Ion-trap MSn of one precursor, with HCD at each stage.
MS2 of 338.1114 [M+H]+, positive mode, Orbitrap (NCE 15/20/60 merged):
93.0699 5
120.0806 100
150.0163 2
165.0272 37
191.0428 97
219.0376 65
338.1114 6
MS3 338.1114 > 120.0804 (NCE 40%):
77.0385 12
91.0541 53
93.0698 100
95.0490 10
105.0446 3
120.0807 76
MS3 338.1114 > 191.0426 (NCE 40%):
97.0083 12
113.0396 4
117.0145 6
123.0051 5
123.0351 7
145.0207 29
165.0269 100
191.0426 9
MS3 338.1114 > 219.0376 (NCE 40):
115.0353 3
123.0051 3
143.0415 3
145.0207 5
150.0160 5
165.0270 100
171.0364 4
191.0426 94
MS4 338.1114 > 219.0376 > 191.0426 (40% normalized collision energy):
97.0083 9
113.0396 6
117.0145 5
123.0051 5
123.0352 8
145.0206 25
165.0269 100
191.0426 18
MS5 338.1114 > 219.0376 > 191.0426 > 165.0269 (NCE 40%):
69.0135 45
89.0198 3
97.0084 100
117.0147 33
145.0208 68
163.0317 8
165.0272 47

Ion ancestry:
C16H15F3N3O2+ -(C8H5F3N2O2)-> C8H10N+
C16H15F3N3O2+ -(C9H9NO)-> C7H6F3N2O+
C16H15F3N3O2+ -(C8H9N)-> C8H6F3N2O2+ -(CO)-> C7H6F3N2O+ -(C2H2)-> C5H4F3N2O+
FORMULA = C16H14F3N3O2
SMILES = CC(C(=O)N1Cc2ccccc2C1)n1nc(C(F)(F)F)ccc1=O
